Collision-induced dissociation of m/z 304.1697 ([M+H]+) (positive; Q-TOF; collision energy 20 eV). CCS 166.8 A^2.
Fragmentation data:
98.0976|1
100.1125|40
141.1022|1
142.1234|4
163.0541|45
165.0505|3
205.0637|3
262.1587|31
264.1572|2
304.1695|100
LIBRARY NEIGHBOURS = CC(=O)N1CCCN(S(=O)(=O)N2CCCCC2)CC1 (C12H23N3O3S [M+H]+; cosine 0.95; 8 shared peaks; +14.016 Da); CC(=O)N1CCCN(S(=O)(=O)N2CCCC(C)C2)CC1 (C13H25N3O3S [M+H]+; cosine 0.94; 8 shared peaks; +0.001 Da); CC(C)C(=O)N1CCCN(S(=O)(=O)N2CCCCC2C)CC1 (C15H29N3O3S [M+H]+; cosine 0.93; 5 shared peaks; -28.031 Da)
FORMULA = C13H25N3O3S
FRAGMENTS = 262.1587 C11H24N3O2S+; 100.1125 C6H14N+
SMILES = CC(=O)N1CCCN(S(=O)(=O)N2CCC(C)CC2)CC1
